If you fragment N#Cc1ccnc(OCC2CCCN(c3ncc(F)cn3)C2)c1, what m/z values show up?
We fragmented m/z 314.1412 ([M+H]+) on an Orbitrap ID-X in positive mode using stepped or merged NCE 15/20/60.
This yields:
m/z;intensità;assegnazione
79.0538;0.022;C6H7+
81.0694;0.029;C6H9+
98.0396;0.021;
113.0504;0.030;
114.0458;0.026;C4H5FN3+
126.0457;0.094;C5H5FN3+
140.0615;0.933;C6H7FN3+
152.0613;0.029;C7H7FN3+
166.0771;0.032;C8H9FN3+
194.1088;1.000;C10H13FN3+
314.1415;0.077;C16H17FN5O+
